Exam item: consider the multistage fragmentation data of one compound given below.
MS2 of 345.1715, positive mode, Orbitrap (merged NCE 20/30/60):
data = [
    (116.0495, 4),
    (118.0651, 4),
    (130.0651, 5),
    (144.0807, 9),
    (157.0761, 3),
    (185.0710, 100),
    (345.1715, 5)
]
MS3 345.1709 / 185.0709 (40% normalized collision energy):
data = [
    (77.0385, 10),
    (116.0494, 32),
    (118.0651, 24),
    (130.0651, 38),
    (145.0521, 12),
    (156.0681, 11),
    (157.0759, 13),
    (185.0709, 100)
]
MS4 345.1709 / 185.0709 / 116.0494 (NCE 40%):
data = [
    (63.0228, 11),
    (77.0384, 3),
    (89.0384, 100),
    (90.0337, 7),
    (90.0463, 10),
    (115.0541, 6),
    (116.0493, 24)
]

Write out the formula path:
C21H21N4O+, minus C10H12N2 gives C11H9N2O+, minus C3H3NO gives C8H6N+
adduct	[M+H]+
formula	C21H20N4O
smiles	N(CCc1c[nH]c2ccccc12)C(=O)c1c(C)cnn1-c1ccccc1
